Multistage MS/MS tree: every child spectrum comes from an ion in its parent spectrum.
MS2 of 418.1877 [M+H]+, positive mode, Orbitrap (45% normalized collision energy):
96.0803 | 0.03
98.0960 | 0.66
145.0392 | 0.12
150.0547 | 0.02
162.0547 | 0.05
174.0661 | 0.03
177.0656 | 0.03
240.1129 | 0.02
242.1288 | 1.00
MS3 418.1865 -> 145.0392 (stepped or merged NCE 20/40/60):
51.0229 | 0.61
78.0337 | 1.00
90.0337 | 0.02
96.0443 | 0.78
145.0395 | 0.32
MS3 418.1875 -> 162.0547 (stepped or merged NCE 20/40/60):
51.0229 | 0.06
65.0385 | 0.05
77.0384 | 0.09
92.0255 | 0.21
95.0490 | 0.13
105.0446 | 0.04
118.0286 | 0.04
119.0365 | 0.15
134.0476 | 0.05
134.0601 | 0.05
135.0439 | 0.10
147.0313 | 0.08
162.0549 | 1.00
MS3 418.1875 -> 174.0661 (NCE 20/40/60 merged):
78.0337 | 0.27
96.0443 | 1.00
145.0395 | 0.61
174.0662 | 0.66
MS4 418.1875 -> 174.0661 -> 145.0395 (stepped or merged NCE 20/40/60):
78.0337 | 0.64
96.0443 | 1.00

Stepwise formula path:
C23H24N5O3+ -(C15H19N3O2)-> C8H5N2O+
C23H24N5O3+ -(C14H16N2O2)-> C9H8N3O+ -(CH3N)-> C8H5N2O+
Elemental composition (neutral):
C23H23N5O3
Structure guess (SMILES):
COc1ccc2c(=O)n(CC3CCN(c4cc(=O)n5ccccc5n4)CC3)cnc2c1
What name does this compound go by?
7-methoxy-3-[(1-{4-oxo-4H-pyrido[1,2-a]pyrimidin-2-yl}piperidin-4-yl)methyl]-3,4-dihydroquinazolin-4-one
